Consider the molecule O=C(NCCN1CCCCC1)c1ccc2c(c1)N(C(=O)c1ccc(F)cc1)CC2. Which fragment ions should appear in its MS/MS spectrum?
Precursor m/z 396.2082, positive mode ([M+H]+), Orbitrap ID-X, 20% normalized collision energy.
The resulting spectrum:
|Product m/z|height|
|---|---|
|205.042|4|
|311.119|29|
|396.208|100|
